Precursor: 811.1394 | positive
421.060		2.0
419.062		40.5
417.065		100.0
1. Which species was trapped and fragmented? [2M+Na]+
2. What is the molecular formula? C18H19ClN2O4S
3. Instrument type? Bruker timsTOF Pro 2
4. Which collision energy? 40 eV
5. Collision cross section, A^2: 263.7
